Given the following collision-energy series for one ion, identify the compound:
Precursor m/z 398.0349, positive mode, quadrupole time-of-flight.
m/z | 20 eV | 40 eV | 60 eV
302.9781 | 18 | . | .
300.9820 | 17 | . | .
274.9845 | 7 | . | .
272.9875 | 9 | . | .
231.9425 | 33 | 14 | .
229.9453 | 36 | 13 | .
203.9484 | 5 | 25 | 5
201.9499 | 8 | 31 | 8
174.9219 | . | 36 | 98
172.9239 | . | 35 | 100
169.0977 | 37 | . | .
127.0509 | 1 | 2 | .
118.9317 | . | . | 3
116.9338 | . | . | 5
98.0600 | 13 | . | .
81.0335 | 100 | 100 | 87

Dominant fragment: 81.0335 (C5H5O+) at low energy, 172.9239 (C5H2BrO2+) at high energy.
1. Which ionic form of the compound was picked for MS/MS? [M+H]+
2. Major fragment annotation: 300.9820 C10H10BrN2O4+; 229.9453 C7H5BrNO3+; 201.9499 C6H5BrNO2+; 172.9239 C5H2BrO2+; 169.0977 C8H13N2O2+; 98.0600 C5H8NO+; 81.0335 C5H5O+
3. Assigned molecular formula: C15H16BrN3O5
4. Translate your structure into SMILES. CC(NC(=O)CNC(=O)c1ccc(Br)o1)C(=O)NCc1ccco1
5. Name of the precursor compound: 2-{2-[(5-bromofuran-2-yl)formamido]acetamido}-N-[(furan-2-yl)methyl]propanamide
